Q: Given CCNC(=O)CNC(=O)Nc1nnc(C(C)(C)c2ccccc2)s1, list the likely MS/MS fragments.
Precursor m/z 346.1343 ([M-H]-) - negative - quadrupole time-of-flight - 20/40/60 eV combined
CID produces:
MZ: 72.9853,127.0513,218.0752
RA: 5,55,100
label: -,C5H7N2O2-,C11H12N3S-
Ion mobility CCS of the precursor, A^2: 202.6
